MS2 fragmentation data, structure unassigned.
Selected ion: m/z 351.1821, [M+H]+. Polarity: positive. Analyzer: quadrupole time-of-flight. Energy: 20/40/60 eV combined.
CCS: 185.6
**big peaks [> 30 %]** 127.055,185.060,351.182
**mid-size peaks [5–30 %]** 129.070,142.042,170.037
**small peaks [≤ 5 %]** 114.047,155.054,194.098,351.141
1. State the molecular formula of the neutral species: C20H22N4O2
2. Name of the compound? 1-(3-methoxynaphthalene-2-carbonyl)-3-(4-methyl-4H-1,2,4-triazol-3-yl)piperidine
3. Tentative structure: COc1cc2ccccc2cc1C(=O)N1CCCC(c2nncn2C)C1
